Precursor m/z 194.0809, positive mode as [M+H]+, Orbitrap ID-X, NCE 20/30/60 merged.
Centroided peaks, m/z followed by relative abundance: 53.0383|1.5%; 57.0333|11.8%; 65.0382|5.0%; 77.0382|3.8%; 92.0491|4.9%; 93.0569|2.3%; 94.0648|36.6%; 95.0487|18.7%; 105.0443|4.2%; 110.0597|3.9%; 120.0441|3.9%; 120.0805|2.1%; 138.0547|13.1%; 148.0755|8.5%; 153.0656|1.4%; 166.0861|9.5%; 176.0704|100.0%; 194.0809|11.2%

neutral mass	193.0739
candidate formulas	C8H13F2NS (-0.3 ppm), C10H11NO3 (-1.4 ppm), C5H12ClN5O (+3.0 ppm)
formula	C10H11NO3
fragments	176.0704 C10H10NO2+, 166.0861 C9H12NO2+, 148.0755 C9H10NO+, 138.0547 C7H8NO2+, 95.0487 C6H7O+, 94.0648 C6H8N+, 92.0491 C6H6N+, 57.0333 C3H5O+
neutral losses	H2O (water) to 176.0704, CO (carbon monoxide) to 166.0861, CH2O2 (formic acid (or H2O + CO)) to 148.0755
groups	carboxylic acid, amide, benzene ring
smiles	CCC(=O)Nc1cccc(C(=O)O)c1
